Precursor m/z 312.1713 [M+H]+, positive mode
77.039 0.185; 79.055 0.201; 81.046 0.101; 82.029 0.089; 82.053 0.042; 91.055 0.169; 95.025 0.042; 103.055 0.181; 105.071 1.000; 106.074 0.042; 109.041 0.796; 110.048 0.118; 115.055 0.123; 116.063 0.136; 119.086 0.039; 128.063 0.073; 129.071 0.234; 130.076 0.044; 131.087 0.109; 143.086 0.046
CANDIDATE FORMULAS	C18H21N3O2 (+2.1 ppm), C15H25ClF3N (+4.1 ppm), C10H25N5O4S (+4.2 ppm), C12H23F2N3O4 (-5.3 ppm); 26 CHNOPSFCl formulas within 10 ppm
FORMULA	C18H21N3O2
SMILES	COc1nccc(C(=O)N2CCCC2Cc2ccc(C)cc2)n1
INSTRUMENT	Bruker timsTOF Pro 2
COLLISION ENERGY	60 eV
CCS	165.8
